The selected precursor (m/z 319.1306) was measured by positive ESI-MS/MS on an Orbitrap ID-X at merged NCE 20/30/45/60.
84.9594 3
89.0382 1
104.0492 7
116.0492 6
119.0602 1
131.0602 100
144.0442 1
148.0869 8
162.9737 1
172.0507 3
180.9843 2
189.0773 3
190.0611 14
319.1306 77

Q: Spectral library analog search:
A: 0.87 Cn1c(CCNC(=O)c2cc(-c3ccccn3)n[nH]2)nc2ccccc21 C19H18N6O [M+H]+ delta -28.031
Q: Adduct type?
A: [M+H]+
Q: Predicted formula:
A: C17H14N6O
Q: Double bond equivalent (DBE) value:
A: 14
Q: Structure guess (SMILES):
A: c1(C(=O)NCc2nc3ccccc3[nH]2)cc(-c2ccncc2)n[nH]1
